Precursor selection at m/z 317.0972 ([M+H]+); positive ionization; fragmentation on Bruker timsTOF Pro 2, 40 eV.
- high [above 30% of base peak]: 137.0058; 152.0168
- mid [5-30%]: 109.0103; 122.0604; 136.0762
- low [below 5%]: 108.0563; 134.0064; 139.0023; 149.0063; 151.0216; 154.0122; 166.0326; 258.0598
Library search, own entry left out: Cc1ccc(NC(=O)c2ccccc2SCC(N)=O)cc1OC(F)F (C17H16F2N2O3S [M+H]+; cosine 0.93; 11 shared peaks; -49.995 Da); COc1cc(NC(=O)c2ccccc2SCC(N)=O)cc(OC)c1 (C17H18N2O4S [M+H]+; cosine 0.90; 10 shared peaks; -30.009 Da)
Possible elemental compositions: C8H12F4N6O3 (-2.5 ppm), C8H18ClFN6O2S (+4.7 ppm), C16H16N2O3S (+5.6 ppm), C14H18F2N2S2 (+6.3 ppm); 64 CHNOPSFCl formulas within 10 ppm
Provide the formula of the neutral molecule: C16H16N2O3S
Which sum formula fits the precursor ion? C16H17N2O3S+
What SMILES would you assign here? COc1ccc(NC(=O)c2ccccc2SCC(N)=O)cc1
So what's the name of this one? 2-[(carbamoylmethyl)sulfanyl]-N-(4-methoxyphenyl)benzamide
